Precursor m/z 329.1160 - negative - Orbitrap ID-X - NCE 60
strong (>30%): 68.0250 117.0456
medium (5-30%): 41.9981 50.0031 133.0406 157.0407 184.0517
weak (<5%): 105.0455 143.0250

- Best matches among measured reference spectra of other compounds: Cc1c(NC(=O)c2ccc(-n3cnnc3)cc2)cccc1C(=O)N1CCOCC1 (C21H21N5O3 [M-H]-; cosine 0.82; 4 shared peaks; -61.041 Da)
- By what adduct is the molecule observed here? [M-H]-
- Write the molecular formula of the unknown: C18H14N6O
- Proposed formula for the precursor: C18H13N6O-
- What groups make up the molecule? amide, benzene ring, imidazole
- Identify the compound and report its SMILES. O=C(Nc1ccc(-n2ccnc2)cc1)c1ccc(-n2cnnc2)cc1
